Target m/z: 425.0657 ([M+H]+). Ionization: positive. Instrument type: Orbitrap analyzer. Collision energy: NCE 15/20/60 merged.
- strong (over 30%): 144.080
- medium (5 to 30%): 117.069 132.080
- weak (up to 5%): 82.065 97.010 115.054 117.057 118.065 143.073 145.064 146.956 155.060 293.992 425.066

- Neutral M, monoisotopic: 424.0585
- The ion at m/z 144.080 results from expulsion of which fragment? C8H11NO4S3
- So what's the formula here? C18H20N2O4S3
- Annotation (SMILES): O=S1(=O)CC(NCCc2c[nH]c3ccccc23)C(S(=O)(=O)c2cccs2)C1
